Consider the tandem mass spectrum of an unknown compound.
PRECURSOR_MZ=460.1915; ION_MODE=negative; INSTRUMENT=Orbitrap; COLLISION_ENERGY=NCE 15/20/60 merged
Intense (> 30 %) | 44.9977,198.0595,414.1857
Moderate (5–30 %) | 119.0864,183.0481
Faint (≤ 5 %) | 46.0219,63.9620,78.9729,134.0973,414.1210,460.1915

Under [M+HCOO]-, neutral M equals 460.1915 - 44.9982 = 415.1933 Da.
52 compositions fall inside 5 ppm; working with C22H29N3O3S (+0.8 ppm; RDBE 10).
Top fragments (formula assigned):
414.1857 C22H28N3O3S-, loss of formic acid from the adduct (CH2O2)
198.0595 C9H12NO2S-, loss of C14H18N2O3
183.0481 C9H11O2S-, loss of C14H19N3O3
119.0864 C9H11-, loss of C14H19N3O5S
78.9729 HNO2S-, loss of C23H29N2O3
63.9620 O2S-, loss of C23H30N3O3
Structural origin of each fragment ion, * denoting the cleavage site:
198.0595 *N(*)S(=O)(=O)c1c(C)cc(C)cc1C
183.0481 *S(=O)(=O)c1c(C)cc(C)cc1C
119.0864 *c1c(C)cc(C)cc1C
Result: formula C22H29N3O3S, SMILES Cc1cc(C)c(S(=O)(=O)N2CCC(C(=O)NCc3ccc(C)nc3)CC2)c(C)c1
